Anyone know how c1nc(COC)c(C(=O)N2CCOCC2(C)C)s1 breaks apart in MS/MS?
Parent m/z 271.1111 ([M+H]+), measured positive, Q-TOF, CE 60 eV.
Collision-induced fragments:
70.9959 : 1.00
85.0112 : 0.17
95.9909 : 0.15 <C4H2NS+>
98.0066 : 0.92 <C4H4NS+>
111.0015 : 0.37 <C4H3N2S+>
112.0223 : 0.14 <C5H6NS+>
123.0018 : 0.11 <C5H3N2S+>
126.0017 : 0.78 <C5H4NOS+>
Ion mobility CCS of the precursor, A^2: 156.3
